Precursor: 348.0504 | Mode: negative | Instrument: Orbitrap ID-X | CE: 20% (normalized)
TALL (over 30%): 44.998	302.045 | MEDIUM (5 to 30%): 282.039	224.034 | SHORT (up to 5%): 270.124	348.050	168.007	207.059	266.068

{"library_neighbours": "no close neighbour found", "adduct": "[M+HCOO]-", "formula": "C10H11ClFN5O3", "class": "Nucleosides, nucleotides, and analogues > Purine nucleosides > Purine 2-deoxyribonucleosides", "smiles": "Nc1nc(Cl)nc2c1ncn2C1OC(CO)C(O)C1F", "name": "Clofarabine"}
